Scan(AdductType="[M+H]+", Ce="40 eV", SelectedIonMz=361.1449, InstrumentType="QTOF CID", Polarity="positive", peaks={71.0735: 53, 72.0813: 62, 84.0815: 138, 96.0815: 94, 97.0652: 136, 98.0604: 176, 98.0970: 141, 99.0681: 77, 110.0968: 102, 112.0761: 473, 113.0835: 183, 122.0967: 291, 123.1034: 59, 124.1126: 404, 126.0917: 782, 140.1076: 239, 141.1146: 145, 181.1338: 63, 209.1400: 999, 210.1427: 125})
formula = C16H20N6O2S
smiles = n1c(-c2cccs2)noc1C(C)N1CCCC(O)(Cn2ccnn2)C1
